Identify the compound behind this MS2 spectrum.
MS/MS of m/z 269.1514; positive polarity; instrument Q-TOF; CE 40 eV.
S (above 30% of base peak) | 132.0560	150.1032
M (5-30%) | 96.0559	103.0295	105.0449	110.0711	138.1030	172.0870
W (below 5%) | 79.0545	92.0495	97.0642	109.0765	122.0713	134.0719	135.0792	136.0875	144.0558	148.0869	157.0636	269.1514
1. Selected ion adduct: [M+H]+
2. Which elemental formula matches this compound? C14H16N6
3. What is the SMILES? C1(CNc2ccc(C#N)cn2)CCc2nnc(C)n2C1
